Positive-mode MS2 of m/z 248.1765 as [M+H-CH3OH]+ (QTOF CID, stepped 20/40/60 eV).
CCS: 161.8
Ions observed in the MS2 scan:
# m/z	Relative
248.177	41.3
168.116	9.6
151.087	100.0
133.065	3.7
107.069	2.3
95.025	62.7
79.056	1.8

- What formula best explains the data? C15H25N3O2
- Enter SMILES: O(C)C1(C(C)NC(=O)c2cnn(CC(C)C)c2)CCC1
